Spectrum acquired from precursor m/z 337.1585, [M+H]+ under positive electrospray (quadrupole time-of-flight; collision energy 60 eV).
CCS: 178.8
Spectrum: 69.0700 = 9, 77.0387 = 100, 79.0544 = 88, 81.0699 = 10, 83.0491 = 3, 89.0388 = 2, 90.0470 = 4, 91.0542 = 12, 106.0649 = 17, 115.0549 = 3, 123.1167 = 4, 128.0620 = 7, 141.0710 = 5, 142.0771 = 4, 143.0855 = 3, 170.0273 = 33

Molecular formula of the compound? C17H24N2O3S
Inferred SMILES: CC(C)=CC1C(C(=O)NCc2cccc(S(N)(=O)=O)c2)C1(C)C
